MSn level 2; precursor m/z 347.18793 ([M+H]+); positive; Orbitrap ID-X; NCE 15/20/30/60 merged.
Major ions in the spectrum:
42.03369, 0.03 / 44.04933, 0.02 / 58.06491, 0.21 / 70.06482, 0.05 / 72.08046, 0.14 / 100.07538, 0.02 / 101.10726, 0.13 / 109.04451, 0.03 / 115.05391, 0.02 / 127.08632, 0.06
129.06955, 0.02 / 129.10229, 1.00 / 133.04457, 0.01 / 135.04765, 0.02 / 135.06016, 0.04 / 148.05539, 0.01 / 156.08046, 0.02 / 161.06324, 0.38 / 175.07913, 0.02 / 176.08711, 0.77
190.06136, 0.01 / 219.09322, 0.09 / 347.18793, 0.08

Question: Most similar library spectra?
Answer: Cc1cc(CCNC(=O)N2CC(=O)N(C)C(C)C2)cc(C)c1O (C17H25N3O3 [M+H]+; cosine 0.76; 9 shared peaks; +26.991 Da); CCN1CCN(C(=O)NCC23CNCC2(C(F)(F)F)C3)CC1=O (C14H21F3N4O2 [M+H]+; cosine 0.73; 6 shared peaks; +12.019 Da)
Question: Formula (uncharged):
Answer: C18H23FN4O2
Question: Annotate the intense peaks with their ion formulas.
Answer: 176.08711 C11H11FN+, 161.06324 C10H8FN+, 129.10229 C6H13N2O+
Question: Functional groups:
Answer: lactam; urea; benzene ring; indole; piperazine; aryl fluoride
Question: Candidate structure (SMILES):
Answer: CC1CN(C(=O)NCCc2cn(C)c3cc(F)ccc23)CC(=O)N1C
